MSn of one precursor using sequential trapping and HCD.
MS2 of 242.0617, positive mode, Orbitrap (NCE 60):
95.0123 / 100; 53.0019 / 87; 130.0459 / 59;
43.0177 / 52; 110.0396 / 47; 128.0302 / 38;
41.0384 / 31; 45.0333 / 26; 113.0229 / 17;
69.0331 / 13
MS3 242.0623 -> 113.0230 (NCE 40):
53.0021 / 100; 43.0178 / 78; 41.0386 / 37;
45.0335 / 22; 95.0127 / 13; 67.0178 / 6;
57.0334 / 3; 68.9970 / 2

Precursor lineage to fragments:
C11H10F2NO3+ -(C6H5F2N)-> C5H5O3+
Adduct	[M+H]+
Formula	C11H9F2NO3
Smiles	O=C(O)C1(C(=O)Nc2c(F)cccc2F)CC1
